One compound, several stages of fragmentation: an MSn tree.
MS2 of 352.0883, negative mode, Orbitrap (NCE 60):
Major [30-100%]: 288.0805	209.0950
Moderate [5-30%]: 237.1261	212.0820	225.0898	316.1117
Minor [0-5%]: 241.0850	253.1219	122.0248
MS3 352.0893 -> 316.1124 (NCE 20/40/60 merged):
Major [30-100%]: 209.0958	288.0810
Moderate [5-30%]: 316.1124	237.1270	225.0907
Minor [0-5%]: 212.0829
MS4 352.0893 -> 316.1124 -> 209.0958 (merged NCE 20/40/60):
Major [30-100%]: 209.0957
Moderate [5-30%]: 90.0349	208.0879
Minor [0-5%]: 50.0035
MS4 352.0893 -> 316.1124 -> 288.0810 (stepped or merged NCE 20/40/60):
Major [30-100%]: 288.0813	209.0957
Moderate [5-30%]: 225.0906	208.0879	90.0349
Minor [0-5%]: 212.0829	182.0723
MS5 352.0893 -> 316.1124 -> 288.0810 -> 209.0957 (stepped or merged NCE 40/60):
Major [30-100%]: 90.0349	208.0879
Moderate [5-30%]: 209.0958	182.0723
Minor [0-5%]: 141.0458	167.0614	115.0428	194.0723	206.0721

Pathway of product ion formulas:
C16H19ClN3O2S- -(ClH)-> C16H18N3O2S- -(C3H7O2S)-> C13H11N3-
C16H19ClN3O2S- -(ClH)-> C16H18N3O2S- -(C2H4)-> C14H14N3O2S- -(CH3O2S)-> C13H11N3-
Identify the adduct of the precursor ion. [M+Cl]-. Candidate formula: C16H19N3O2S. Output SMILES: Cc1nc(Nc2ccc(S(C)(=O)=O)cc2)cc(C2CCC2)n1. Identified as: 6-cyclobutyl-N-(4-methanesulfonylphenyl)-2-methylpyrimidin-4-amine.
